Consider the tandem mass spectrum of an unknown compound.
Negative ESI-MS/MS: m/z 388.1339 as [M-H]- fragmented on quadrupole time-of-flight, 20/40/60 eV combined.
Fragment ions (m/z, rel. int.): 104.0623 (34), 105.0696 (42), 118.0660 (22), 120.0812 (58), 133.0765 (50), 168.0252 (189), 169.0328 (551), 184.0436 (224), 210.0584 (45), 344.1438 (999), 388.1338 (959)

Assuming [M-H]-, subtracting the adduct gives 388.1339 + 1.0073 = 389.1412 Da for the neutral.
Formula: C19H23N3O4S, +0.6 ppm, RDBE 10 (one of 111 candidates at 10 ppm).
My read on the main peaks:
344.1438 C18H22N3O2S-, loss of carbon dioxide (CO2)
210.0584 C10H12NO2S-, loss of C9H10N2O2
184.0436 C8H10NO2S-, loss of C11H12N2O2
169.0328 C8H9O2S-, loss of C11H13N3O2
133.0765 C8H9N2-, loss of C11H13NO4S
105.0696 C8H9-, loss of C11H13N3O4S
104.0623 C8H8-, loss of C11H14N3O4S
Explained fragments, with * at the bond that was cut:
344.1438 *c1cccnc1CN1CCN(S(=O)(=O)c2ccc(C)c(C)c2)CC1
184.0436 *N(*)S(=O)(=O)c1ccc(C)c(C)c1
169.0328 *S(=O)(=O)c1ccc(C)c(C)c1
105.0696 *c1ccc(C)c(C)c1
So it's Cc1ccc(S(=O)(=O)N2CCN(Cc3ncccc3C(=O)O)CC2)cc1C, which fits C19H23N3O4S.
